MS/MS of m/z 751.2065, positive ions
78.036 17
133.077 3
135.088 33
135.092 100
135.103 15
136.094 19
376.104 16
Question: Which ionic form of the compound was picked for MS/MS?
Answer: [2M+H]+
Question: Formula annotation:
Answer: C16H17N5O4S
Question: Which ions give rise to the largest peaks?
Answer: 135.092 C8H11N2+
Question: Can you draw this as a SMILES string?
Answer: Cn1ccnc1C(NS(=O)(=O)c1ccc2[nH]c(=O)[nH]c(=O)c2c1)C1CC1
Question: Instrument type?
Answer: Bruker timsTOF Pro 2
Question: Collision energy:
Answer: 60 eV
Question: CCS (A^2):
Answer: 249.8
